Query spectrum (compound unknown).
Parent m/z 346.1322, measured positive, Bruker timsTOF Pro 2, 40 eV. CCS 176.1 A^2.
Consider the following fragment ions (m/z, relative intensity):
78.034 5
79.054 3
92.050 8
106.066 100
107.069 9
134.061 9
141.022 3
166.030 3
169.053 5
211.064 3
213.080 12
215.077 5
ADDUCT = [M+H]+
FORMULA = C18H20ClN3O2
SMILES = O=C(CCc1cccnc1)Nc1cccc(Cl)c1N1CCOCC1
